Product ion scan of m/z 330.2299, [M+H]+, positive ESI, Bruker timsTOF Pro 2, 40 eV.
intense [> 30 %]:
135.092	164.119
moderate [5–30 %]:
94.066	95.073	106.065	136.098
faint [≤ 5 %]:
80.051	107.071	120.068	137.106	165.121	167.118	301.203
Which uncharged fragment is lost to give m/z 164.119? C9H14N2O. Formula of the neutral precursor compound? C18H27N5O. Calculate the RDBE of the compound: 8. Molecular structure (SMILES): CN(C)c1cccc(CNCC2CCCOC2c2ccnn2C)n1.
